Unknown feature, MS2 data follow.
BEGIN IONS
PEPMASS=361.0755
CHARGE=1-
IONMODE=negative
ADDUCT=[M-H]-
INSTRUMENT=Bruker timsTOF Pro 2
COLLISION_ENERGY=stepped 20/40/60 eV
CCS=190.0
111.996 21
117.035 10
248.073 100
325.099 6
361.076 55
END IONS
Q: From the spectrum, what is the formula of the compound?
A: C21H15ClN2O2
Q: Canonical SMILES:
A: Clc1cnccc1C(=O)NC(c1ccccc1)c1cc2ccccc2o1
